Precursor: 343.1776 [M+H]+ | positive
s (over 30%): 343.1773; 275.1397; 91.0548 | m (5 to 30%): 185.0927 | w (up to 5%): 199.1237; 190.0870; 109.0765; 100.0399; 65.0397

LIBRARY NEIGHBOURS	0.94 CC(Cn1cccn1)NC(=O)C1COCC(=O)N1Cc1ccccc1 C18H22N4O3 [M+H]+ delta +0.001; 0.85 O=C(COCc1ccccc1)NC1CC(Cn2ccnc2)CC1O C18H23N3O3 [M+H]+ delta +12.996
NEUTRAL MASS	342.1692
FORMULA	C18H22N4O3
FRAGMENTS	275.1397 C15H19N2O3+, 185.0927 C8H13N2O3+, 91.0548 C7H7+
DIAGNOSTIC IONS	91.0548 = benzyl/tropylium
SMILES	c1cnn(CCCNC(=O)C2COCC(=O)N2Cc2ccccc2)c1
INSTRUMENT	Bruker timsTOF Pro 2
COLLISION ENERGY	20/40/60 eV combined
